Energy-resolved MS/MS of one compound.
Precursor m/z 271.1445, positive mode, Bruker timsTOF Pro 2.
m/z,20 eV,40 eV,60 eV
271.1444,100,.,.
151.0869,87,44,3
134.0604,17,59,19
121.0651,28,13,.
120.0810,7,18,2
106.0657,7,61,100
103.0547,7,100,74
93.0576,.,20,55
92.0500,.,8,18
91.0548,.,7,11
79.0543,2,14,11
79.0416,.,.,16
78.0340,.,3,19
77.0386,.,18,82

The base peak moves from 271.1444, C16H19N2O2+, at the lowest energy to 106.0657, C7H8N+, at the highest.
Precursor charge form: [M+H]+
For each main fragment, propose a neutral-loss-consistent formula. 151.0869 C8H11N2O+, 134.0604 C8H8NO+, 121.0651 C8H9O+, 120.0810 C8H10N+, 106.0657 C7H8N+, 103.0547 C8H7+, 93.0576 C6H7N+, 92.0500 C6H6N+
Best-fit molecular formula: C16H18N2O2
Output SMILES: O=C(CCc1cccnc1)NC(CO)c1ccccc1
